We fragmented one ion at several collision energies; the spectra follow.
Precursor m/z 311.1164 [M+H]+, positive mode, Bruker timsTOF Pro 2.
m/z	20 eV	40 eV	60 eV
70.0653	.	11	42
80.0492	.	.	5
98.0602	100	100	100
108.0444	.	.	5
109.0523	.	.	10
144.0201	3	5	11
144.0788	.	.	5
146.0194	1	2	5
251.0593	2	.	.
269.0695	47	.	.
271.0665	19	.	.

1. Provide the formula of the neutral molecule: C15H19ClN2O3
2. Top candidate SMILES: CC(C)Oc1c(Cl)cccc1NC(=O)C1CCCC(=O)N1
